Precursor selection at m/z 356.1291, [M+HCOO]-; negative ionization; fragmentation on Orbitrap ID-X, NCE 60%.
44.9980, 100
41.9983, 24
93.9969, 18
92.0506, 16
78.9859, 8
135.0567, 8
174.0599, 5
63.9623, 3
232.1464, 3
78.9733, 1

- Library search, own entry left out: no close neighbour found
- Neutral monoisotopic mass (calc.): 311.1304
- Which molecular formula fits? C14H21N3O3S
- Fragment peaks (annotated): 174.0599 C7H12NO2S-, 135.0567 C7H7N2O-, 93.9969 CH4NO2S-, 92.0506 C6H6N-, 78.9859 CH3O2S-, 63.9623 O2S-, 41.9983 CNO-
- Output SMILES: Cc1ncccc1C(=O)NCC1CCN(S(C)(=O)=O)CC1
